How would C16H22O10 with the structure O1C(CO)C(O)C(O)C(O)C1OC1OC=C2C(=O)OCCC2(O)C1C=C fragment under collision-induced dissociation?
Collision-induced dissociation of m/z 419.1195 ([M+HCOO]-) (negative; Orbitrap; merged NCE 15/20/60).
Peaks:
44.9978: 22% = CHO2-; 59.0135: 37% = C2H3O2-; 68.9978: 2% = C3HO2-; 71.0135: 12% = C3H3O2-; 85.0291: 3% = C4H5O2-; 89.0242: 37% = C3H5O3-; 97.0291: 3% = C5H5O2-; 101.0242: 8% = C4H5O3-;
113.0243: 8% = C5H5O3-; 119.0348: 18% = C4H7O4-; 131.0348: 3% = C5H7O4-; 141.0191: 21% = C6H5O4-; 143.0348: 7% = C6H7O4-; 149.0454: 3% = C5H9O5-; 149.0607: 3% = C9H9O2-; 161.0453: 12% = C6H9O5-;
179.0557: 100% = C6H11O6-; 211.0607: 2% = C10H11O5-; 355.1020: 3% = C16H19O9-; 419.1182: 9%
